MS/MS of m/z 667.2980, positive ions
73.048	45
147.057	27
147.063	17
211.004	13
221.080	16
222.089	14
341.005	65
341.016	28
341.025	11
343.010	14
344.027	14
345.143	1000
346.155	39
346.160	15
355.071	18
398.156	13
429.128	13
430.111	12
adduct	[2M+Na]+
neutral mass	322.1542
formula	C17H18N6O
fragments	345.143 C17H18N6NaO+
name	1-(1-phenyl-1H-pyrazole-5-carbonyl)-3-(4H-1,2,4-triazol-3-yl)piperidine
smiles	n1c[nH]c(C2CCCN(C(=O)c3ccnn3-c3ccccc3)C2)n1
instrument	Bruker timsTOF Pro 2
collision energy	40 eV
ccs	237.4
